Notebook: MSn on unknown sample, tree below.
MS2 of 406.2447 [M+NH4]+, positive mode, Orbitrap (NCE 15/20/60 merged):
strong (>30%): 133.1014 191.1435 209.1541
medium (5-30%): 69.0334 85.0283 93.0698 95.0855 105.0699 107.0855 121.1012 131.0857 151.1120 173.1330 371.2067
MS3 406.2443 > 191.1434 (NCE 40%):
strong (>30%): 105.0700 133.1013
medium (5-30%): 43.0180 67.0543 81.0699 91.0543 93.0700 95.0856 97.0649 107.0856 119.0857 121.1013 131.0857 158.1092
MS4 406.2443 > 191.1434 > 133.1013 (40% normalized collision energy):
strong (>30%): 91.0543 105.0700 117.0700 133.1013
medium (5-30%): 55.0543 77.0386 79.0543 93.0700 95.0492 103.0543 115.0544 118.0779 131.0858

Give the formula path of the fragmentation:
C19H36NO8+ -(C6H17NO7)-> C13H19O+ -(C3H6O)-> C10H13+
Q: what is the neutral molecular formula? C19H32O8. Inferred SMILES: C(O)C1OC(OC2C(C)=C(CCC(C)=O)C(C)(C)CC2O)C(O)C(O)C1O.
